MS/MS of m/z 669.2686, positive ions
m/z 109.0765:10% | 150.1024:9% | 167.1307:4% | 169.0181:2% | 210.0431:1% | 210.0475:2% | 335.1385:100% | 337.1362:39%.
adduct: [2M+H]+
formula: C15H19ClN6O
precursor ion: C30H39Cl2N12O2+
fragments: 335.1385 C15H20ClN6O+; 167.1307 C8H15N4+; 150.1024 C8H12N3+; 109.0765 C6H9N2+
smiles: Cn1cncc1C1CN(C(=O)c2[nH]nc(C3CC3)c2Cl)CC1N
instrument: Bruker timsTOF Pro 2
collision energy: stepped 20/40/60 eV
ccs: 250.2
